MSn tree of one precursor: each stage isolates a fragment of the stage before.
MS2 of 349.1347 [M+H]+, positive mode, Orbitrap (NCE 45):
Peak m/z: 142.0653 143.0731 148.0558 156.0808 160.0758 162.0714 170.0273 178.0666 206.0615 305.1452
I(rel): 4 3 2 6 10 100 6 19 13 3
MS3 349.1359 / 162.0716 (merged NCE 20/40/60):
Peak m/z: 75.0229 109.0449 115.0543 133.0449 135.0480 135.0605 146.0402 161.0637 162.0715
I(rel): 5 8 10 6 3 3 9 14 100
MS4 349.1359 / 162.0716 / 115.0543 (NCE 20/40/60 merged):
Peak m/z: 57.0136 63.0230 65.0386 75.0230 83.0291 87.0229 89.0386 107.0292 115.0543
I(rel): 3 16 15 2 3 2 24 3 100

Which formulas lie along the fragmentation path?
C21H18FN2O2+, minus C11H9NO2 gives C10H9FN+, minus CH2FN gives C9H7+
Q: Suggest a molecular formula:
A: C21H17FN2O2
Q: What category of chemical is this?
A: Indoles and derivatives / Indolyl carboxylic acids and derivatives
Q: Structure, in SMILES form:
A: c12ccccc1nc(Cc1c(C)n(CC(=O)O)c3ccc(F)cc13)cc2
